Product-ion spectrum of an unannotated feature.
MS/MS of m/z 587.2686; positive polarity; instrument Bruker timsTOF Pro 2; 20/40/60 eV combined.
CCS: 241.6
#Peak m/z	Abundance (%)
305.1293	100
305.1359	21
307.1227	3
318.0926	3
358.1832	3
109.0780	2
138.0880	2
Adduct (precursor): [2M+Na]+. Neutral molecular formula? C14H22N2O2S. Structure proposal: CC1CN(C(=O)NC(CC)c2cccs2)CC(C)O1.
